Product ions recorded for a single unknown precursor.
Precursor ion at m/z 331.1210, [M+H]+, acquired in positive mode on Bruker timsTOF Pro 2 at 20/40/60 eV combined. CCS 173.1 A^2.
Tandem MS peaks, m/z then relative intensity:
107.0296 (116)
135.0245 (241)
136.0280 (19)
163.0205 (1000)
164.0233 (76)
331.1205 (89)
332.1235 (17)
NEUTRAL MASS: 330.1128
FRAGMENTS: 163.0205 C9H4FO2+; 135.0245 C8H4FO+; 107.0296 C7H4F+
FORMULA: C16H15FN4O3
RDBE: 11
GROUPS: amide; benzene ring; morpholine; furan; aryl fluoride
NAME: 4-(7-fluoro-1-benzofuran-4-carbonyl)-3-(1-methyl-1H-1,2,4-triazol-5-yl)morpholine
SMILES: Cn1ncnc1C1COCCN1C(=O)c1ccc(F)c2occc12
